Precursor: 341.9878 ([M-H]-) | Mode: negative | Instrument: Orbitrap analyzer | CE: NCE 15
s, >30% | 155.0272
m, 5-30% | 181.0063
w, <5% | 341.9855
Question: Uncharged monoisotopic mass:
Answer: 342.9949
Question: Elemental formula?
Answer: C13H11Cl2N3O2S
Question: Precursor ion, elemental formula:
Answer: C13H10Cl2N3O2S-
Question: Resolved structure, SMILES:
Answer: Cc1ccsc1C(=O)NNC(=O)Nc1ccc(Cl)c(Cl)c1
